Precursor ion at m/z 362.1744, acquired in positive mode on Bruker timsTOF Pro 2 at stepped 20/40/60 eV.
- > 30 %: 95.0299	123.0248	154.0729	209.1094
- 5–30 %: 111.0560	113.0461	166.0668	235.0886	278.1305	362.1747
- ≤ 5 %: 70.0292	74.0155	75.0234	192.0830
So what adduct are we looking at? [M+H]+
Write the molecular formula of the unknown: C16H20FN7O2
Which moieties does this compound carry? amide, urea, benzene ring, piperazine, aryl fluoride
Canonical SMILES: CC(NC(=O)N1CCN(C(=O)c2cccc(F)c2)CC1)c1nnnn1C
